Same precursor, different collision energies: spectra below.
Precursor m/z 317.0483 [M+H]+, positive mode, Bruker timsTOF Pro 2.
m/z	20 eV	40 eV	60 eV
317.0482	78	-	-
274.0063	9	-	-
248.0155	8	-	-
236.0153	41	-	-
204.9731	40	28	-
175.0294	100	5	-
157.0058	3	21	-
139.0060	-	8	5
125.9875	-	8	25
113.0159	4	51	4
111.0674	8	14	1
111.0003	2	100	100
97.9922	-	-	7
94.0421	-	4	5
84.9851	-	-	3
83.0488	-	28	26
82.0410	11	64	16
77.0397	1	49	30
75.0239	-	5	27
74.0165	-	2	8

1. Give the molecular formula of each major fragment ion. 236.0153 C8H11ClNO3S+, 204.9731 C7H6ClO3S+, 113.0159 C6H6Cl+, 111.0674 C4H7N4+, 111.0003 C6H4Cl+, 82.0410 C3H4N3+, 77.0397 C6H5+, 75.0239 C6H3+
2. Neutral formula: C11H13ClN4O3S
3. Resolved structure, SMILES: COc1ccc(Cl)cc1S(=O)(=O)N(C)Cc1nnc[nH]1
